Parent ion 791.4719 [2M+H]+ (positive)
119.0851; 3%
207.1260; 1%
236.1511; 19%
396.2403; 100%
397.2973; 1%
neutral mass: 395.2321
formula: C22H29N5O2
smiles: CCC(CC(=O)N1CCC2(CCN(C(=O)c3ncn(C)n3)C2)C1)c1ccccc1
instrument: Bruker timsTOF Pro 2
collision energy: 20/40/60 eV combined
ccs: 276.4
